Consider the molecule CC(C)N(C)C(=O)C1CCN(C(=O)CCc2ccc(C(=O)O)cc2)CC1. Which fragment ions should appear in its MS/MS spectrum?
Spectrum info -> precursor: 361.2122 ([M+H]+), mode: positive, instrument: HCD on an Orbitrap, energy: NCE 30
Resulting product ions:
361.2116; 0.13 = C20H29N2O4+ / 315.2069; 0.31 = C19H27N2O2+ / 232.1334; 0.28 = C14H18NO2+ / 185.1649; 0.13 = C10H21N2O+ / 112.0756; 1.00 = C6H10NO+ / 84.0806; 0.37 = C5H10N+ / 74.0963; 0.27 = C4H12N+ / 72.0807; 0.16 = C4H10N+
